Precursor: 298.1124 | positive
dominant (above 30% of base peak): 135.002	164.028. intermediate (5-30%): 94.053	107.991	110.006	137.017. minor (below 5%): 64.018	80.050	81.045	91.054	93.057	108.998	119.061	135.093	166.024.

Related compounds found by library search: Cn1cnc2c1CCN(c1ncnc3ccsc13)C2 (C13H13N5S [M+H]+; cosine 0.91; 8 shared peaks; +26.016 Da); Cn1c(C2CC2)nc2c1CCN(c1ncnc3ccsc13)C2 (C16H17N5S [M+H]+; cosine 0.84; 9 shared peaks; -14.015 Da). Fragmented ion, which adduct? [M+H]+. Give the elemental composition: C15H15N5S. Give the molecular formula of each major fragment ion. 164.028 C7H6N3S+; 137.017 C6H5N2S+; 135.002 C6H3N2S+. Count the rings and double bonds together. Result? 11. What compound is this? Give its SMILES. n1cnc(N2CCc3c(ncn3C3CC3)C2)c2sccc12. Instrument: Bruker timsTOF Pro 2. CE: 60 eV. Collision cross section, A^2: 168.6.
